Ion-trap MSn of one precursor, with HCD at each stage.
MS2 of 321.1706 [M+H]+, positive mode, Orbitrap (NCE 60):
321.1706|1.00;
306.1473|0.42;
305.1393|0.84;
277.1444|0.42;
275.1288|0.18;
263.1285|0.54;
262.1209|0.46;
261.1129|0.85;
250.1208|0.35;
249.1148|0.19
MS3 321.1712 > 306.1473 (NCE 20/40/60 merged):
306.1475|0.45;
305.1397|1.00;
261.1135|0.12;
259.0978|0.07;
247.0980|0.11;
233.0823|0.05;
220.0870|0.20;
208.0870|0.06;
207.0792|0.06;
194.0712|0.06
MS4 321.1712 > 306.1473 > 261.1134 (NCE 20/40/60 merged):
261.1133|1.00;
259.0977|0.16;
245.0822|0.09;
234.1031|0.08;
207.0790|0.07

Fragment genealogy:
C19H21N4O+ -(CH3)-> C18H18N4O+ -(C2H5O)-> C16H13N4+
Question: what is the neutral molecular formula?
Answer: C19H20N4O
Question: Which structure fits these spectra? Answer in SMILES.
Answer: CC(C)c1cc(N2CCOCC2)n2c(nc3ccccc32)c1C#N
